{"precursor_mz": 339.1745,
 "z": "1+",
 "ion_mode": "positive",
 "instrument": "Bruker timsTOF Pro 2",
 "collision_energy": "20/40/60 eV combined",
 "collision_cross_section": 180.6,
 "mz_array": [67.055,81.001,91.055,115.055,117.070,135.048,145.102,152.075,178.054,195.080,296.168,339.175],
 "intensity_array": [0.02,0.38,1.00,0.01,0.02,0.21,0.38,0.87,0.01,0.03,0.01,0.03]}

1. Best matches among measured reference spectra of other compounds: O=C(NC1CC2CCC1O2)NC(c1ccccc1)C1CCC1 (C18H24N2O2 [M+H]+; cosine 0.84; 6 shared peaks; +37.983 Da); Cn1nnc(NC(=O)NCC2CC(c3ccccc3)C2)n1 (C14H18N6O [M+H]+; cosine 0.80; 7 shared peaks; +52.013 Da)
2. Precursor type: [M+H]+
3. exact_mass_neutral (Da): 338.1664
4. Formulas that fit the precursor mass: C17H26N2O3S (+2.4 ppm), C11H27N6O2PS (+5.4 ppm), C14H28Cl2N4O (+9.5 ppm), C15H25F3N2OS (+9.6 ppm); 43 CHNOPSFCl formulas within 10 ppm
5. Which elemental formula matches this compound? C17H26N2O3S
6. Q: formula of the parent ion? C17H27N2O3S+
7. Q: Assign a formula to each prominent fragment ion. 152.075 C5H14NO2S+; 145.102 C11H13+; 91.055 C7H7+
8. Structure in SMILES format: c1cccc(C(NC(=O)NC(C)CCS(C)(=O)=O)C2CCC2)c1
